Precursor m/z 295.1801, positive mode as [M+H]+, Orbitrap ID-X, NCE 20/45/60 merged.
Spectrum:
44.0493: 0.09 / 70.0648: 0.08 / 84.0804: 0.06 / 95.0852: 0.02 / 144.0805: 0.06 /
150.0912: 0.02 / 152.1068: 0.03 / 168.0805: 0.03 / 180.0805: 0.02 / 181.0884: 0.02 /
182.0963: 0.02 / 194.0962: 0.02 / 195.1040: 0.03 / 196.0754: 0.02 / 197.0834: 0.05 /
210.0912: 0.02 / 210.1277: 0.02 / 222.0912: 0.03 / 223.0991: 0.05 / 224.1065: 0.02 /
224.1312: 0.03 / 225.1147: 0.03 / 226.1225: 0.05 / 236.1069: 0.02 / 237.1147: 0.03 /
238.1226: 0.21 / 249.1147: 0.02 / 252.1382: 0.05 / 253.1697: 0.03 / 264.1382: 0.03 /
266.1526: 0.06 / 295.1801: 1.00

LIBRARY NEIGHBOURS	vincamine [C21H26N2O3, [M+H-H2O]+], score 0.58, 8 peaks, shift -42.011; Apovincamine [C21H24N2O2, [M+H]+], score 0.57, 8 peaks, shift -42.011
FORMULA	C19H22N2O
FRAGMENTS	266.1526 C18H20NO+; 238.1226 C16H16NO+; 226.1225 C15H16NO+; 223.0991 C15H13NO+; 144.0805 C10H10N+; 84.0804 C5H10N+; 70.0648 C4H8N+; 44.0493 C2H6N+
CLASS	Alkaloids and derivatives > Eburnan-type alkaloids
NP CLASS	Alkaloids / Tryptophan alkaloids / Aspidosperma type
NAME	eburnamonine
SMILES	CCC12CCCN3CCc4c(n(c5ccccc45)C(=O)C1)C32
MAIN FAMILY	Apocynaceae
